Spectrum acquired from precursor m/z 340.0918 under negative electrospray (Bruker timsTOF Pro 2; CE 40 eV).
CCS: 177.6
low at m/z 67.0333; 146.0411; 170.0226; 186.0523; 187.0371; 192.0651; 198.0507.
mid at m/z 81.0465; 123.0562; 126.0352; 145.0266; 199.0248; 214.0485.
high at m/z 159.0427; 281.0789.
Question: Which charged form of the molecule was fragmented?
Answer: [M-H]-
Question: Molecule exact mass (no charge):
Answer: 341.0987
Question: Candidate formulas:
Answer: C15H14F3N3O3 (+1.0 ppm), C8H20ClN9S2 (+5.6 ppm), C8H19F3N3O6P (+8.0 ppm), C13H16FN5O3S (+9.6 ppm); 80 CHNOPSFCl formulas within 10 ppm
Question: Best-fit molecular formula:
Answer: C15H14F3N3O3
Question: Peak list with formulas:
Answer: 214.0485 C10H7F3NO-, 199.0248 C9H4F3NO-, 159.0427 C8H6F3-
Question: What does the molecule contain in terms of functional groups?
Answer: carboxylic acid; amide; benzene ring; pyrazole; trifluoromethyl
Question: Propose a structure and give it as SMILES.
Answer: CN(Cc1cccc(C(F)(F)F)c1)C(=O)c1c(C(=O)O)cnn1C
Question: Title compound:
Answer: 1-methyl-5-[methyl({[3-(trifluoromethyl)phenyl]methyl})carbamoyl]-1H-pyrazole-4-carboxylic acid
